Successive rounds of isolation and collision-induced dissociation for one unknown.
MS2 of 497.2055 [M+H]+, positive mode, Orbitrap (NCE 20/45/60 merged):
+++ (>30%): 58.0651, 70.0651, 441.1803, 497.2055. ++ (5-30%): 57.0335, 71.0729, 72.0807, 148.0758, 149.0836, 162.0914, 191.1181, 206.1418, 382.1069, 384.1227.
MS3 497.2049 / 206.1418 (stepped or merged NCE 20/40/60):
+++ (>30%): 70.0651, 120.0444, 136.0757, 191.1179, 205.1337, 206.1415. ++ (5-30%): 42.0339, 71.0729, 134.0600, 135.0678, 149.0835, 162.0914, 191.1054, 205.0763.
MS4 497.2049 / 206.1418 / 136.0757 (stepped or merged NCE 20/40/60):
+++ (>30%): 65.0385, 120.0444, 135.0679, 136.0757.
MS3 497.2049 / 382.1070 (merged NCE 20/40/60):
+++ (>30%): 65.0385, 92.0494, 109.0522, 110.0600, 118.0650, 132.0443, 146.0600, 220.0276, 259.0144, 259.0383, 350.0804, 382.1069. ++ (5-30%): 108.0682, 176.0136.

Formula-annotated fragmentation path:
C25H30ClN6O3+, minus C6H13NO gives C19H17ClN5O2+
1. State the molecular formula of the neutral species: C25H29ClN6O3
2. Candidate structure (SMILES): CCC(=O)Nc1cccc(Oc2nc(Nc3ccc(N4CCN(C)CC4)cc3OC)ncc2Cl)c1
